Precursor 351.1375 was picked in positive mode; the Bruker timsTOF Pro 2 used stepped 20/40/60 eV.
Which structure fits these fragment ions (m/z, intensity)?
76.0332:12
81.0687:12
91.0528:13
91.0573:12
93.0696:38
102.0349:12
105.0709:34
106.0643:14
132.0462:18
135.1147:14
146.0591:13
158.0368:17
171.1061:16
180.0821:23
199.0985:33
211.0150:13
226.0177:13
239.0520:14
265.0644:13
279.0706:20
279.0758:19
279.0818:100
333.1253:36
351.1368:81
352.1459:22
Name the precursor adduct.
[M+H]+
Deduce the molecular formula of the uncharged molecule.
C17H22N2O4S
Functional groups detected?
carboxylic acid; aniline nitrogen; sulfonamide; benzene ring; piperidine
Assigned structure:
NS(=O)(=O)c1ccc(N2CCCC3(CC=CCC3)C2)c(C(=O)O)c1
